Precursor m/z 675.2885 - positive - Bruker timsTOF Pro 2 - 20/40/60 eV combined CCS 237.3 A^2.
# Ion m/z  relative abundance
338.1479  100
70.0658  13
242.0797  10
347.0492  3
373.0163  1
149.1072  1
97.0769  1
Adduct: [2M+H]+
Neutral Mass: 337.1402
Formula: C17H18F3N3O
Smiles: C1CCC(c2c(C)n[nH]c2C)N1C(=O)Cc1cc(F)c(F)cc1F
